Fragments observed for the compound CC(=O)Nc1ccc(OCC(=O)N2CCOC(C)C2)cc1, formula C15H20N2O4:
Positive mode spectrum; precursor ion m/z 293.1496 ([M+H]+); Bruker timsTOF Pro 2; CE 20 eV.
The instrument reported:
HIGH, over 30%	293.1499 [C15H21N2O4+], 102.0917 [C5H12NO+], 164.0710 [C9H10NO2+], 114.0919 [C6H12NO+]
MID, 5 to 30%	151.0629 [C8H9NO2+], 275.1389 [C15H19N2O3+], 143.0941 [C7H13NO2+], 192.0662 [C10H10NO3+], 122.0606 [C7H8NO+], 128.0710 [C6H10NO2+], 109.0527 [C6H7NO+], 84.0806 [C5H10N+], 99.0679 [C5H9NO+], 150.0549 [C8H8NO2+], 100.0759 [C5H10NO+], 108.0446 [C6H6NO+]
LOW, up to 5%	86.0600 [C4H8NO+], 101.0831 [C5H11NO+], 142.0865 [C7H12NO2+], 235.1080 [C12H15N2O3+]
